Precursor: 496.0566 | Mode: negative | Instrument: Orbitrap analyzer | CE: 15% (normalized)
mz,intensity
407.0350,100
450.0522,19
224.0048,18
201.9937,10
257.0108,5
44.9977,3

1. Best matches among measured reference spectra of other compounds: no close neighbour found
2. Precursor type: [M+HCOO]-
3. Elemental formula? C18H13ClF3N7S
4. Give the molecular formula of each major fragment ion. 450.0522 C18H12ClF3N7S-; 257.0108 C9H4F3N4S-
5. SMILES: Cn1c(SCc2nnnn2-c2ccc(C(F)(F)F)cc2)nnc1-c1ccccc1Cl
